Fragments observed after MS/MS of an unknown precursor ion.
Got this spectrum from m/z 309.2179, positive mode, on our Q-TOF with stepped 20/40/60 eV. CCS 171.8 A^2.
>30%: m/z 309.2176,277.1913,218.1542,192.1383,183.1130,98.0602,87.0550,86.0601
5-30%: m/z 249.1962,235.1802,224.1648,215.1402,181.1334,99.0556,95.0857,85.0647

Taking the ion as [M+H]+, the neutral mass is 309.2179 - 1.0073 = 308.2106 Da.
Accurate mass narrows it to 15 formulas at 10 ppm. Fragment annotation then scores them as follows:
C10H28N8OS -0.2 ppm, 89%
C17H28N2O3 +2.0 ppm, 100%
C11H29N6O2P +5.4 ppm, 88%
C10H25FN8O2 +7.1 ppm, 86%
Most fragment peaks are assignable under C17H28N2O3, so it is kept (+2.0 ppm, RDBE 5).
Formulas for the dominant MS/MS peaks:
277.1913 C16H25N2O2+, loss of methanol (CH4O)
218.1542 C14H20NO+, loss of C3H9NO2
192.1383 C12H18NO+, loss of C5H11NO2
183.1130 C9H15N2O2+, loss of C8H14O
98.0602 C5H8NO+, loss of C12H21NO2
86.0601 C4H8NO+, loss of C13H21NO2
85.0647 C5H9O+, loss of C12H20N2O2
The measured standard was 1-{1-acetyl-1,4-diazaspiro[5.5]undecan-4-yl}-2-cyclopropyl-2-methoxyethan-1-one (C17H28N2O3), SMILES COC(C(=O)N1CCN(C(C)=O)C2(CCCCC2)C1)C1CC1.
